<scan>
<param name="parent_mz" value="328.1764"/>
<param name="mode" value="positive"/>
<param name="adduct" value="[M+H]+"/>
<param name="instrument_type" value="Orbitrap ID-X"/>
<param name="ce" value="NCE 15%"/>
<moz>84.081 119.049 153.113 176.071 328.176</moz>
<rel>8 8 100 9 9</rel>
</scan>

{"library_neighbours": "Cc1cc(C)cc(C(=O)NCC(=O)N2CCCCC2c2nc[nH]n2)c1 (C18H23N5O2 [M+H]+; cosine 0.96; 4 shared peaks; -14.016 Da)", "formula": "C17H21N5O2", "fragments": "176.071 C10H10NO2+; 153.113 C7H13N4+; 119.049 C8H7O+", "diagnostic_ions": "84.081 = tetrahydropyridinium (piperidine type)", "smiles": "Cc1ccccc1C(=O)NCC(=O)N1CCCC(n2cncn2)C1"}
